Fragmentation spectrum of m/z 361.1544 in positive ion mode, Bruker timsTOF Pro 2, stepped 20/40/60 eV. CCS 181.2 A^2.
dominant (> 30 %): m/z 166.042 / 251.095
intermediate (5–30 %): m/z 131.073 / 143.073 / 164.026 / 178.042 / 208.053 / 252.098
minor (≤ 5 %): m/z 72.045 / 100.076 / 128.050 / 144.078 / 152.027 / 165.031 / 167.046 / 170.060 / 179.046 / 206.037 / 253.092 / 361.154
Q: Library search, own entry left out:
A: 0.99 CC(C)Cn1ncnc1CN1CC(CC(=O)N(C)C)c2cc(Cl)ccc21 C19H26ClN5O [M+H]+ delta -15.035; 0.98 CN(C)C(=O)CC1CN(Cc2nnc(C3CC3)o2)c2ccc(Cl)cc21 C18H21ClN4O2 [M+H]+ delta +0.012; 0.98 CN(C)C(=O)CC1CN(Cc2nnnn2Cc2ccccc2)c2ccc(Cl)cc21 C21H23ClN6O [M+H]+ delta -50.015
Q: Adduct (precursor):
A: [M+H]+
Q: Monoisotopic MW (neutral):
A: 360.1465
Q: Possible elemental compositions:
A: C14H30ClO6P (+0.8 ppm), C17H21ClN6O (+1.6 ppm), C12H29N2O6PS (-3.5 ppm), C18H16N8O (+6.7 ppm), C14H25ClN6OS (-7.7 ppm); 86 CHNOPSFCl formulas within 10 ppm
Q: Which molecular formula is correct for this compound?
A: C17H21ClN6O
Q: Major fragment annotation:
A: 251.095 C13H16ClN2O+, 178.042 C10H9ClN+, 166.042 C9H9ClN+, 164.026 C9H7ClN+, 143.073 C10H9N+
Q: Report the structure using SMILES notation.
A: n1(C2CC2)nnnc1CN1CC(CC(=O)N(C)C)c2cc(Cl)ccc21
